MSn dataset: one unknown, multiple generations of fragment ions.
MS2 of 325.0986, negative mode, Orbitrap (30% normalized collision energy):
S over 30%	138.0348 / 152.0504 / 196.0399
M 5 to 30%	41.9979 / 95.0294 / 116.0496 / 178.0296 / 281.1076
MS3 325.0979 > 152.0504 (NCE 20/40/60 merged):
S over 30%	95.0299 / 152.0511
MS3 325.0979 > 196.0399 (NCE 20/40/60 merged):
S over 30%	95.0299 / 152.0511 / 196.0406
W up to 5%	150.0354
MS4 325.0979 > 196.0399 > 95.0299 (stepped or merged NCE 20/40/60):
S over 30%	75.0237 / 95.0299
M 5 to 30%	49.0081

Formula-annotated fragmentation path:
C18H14FN2O3- -(C7H8FNO3)-> C11H6N-
C18H14FN2O3- -(C6H8FNO)-> C12H6NO2-
{"adduct": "[M-H]-", "formula": "C18H15FN2O3", "class": "Benzoic acids and derivatives", "smiles": "O=C(NC(Cc1c[nH]c2ccccc12)C(=O)O)c1ccc(F)cc1"}
